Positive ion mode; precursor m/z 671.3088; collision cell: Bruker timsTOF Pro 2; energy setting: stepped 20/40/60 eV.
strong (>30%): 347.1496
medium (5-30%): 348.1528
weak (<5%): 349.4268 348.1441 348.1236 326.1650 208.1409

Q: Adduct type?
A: [2M+Na]+
Q: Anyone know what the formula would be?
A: C18H20N4O2
